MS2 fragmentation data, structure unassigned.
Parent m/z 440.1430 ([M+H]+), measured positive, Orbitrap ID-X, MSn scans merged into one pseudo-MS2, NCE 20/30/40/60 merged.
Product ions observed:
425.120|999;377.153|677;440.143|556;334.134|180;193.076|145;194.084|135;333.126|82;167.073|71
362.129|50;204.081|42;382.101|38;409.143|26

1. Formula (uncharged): C26H21N3O2S
2. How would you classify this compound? Azoles / Imidazoles
3. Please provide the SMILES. COc1ccc2cc(-c3nc(-c4ccc([S+](C)[O-])cc4)[nH]c3-c3ccncc3)ccc2c1
